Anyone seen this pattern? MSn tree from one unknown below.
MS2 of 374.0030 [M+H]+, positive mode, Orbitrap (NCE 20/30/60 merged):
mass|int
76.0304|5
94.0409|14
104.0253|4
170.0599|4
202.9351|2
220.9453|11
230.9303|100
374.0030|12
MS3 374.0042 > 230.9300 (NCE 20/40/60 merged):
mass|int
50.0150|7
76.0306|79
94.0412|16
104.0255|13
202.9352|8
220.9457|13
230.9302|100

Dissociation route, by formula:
C17H13INO+ -(C10H9N)-> C7H4IO+
Elemental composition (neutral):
C17H12INO
Suggested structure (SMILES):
O=C(c1ccc(I)cc1)c1c[nH]cc1-c1ccccc1
Assigned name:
(4-iodophenyl)(4-phenyl-1H-pyrrol-3-yl)methanone
